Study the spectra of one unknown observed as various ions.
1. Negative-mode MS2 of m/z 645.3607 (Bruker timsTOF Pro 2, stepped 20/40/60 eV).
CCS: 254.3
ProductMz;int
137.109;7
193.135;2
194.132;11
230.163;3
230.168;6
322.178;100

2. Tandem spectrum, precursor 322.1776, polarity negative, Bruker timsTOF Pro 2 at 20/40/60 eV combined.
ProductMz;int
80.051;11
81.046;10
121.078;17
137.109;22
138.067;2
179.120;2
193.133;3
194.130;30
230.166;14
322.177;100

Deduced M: 323.1840 from 645.3607 as [2M-H]-; 323.1849 from 322.1776 as [M-H]-.
FORMULA: C16H25N3O4
FRAGMENTS: from the [M-H]- precursor, 230.166 C14H20N3-, 194.130 C10H16N3O-, 137.109 C8H13N2-, 121.078 C7H9N2-, 80.051 C5H6N-
SMILES: Cc1cc(C(=O)N(CC(=O)O)C2CCOCC2)nn1C(C)(C)C
